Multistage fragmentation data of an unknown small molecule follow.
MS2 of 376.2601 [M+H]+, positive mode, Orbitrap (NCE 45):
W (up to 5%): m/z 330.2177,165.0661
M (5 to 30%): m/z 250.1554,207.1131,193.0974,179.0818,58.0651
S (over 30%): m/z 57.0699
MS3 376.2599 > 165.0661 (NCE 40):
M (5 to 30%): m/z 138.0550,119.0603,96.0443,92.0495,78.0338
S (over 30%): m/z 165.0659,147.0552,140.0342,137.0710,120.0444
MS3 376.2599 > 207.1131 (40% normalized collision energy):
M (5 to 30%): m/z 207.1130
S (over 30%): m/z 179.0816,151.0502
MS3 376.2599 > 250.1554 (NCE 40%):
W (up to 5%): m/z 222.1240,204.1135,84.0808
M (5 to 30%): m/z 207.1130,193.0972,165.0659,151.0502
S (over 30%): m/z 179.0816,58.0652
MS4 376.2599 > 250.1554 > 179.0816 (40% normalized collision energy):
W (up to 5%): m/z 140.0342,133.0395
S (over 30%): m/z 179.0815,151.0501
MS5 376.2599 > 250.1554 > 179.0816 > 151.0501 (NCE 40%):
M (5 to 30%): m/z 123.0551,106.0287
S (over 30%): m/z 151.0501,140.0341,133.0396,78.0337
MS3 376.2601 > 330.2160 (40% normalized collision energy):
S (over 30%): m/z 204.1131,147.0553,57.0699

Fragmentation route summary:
C21H34N3O3+ -(C13H25NO)-> C8H9N2O2+
C21H34N3O3+ -(C10H19NO)-> C11H15N2O2+
C21H34N3O3+ -(C8H14O)-> C13H20N3O2+ -(C4H9N)-> C9H11N2O2+ -(C2H4)-> C7H7N2O2+
C21H34N3O3+ -(C2H6O)-> C19H28N3O2+
Question: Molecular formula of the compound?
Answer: C21H33N3O3
Question: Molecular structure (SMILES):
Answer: CCOC(=O)c1ccc(N2CCCN(C(=O)C(C)C(CC)CC)CC2)nc1
